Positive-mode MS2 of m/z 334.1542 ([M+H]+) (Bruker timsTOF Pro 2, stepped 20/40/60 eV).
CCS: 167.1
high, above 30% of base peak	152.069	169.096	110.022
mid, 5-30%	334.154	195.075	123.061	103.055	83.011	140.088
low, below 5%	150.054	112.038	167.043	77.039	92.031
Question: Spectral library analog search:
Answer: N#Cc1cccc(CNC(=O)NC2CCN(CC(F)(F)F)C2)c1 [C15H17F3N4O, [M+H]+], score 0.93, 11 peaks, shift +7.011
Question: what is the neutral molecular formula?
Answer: C15H19F4N3O
Question: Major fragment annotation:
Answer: 195.075 C7H10F3N2O+, 169.096 C6H12F3N2+, 152.069 C6H9F3N+, 150.054 C6H7F3N+, 112.038 C3H5F3N+, 110.022 C3H3F3N+, 83.011 C2H2F3+
Question: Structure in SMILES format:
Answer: O=C(NCCc1ccccc1F)NC1CCN(CC(F)(F)F)C1
Question: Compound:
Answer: 1-[2-(2-fluorophenyl)ethyl]-3-[1-(2,2,2-trifluoroethyl)pyrrolidin-3-yl]urea
